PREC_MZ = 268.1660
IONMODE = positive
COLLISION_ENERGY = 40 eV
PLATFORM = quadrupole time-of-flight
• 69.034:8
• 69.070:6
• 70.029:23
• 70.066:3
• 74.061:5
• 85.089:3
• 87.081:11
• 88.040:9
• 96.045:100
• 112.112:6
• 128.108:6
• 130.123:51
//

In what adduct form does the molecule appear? [M+H]+. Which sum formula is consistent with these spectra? C13H21N3O3. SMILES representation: CCC1(C)CN(C(=O)NCc2ncoc2C)CCO1.
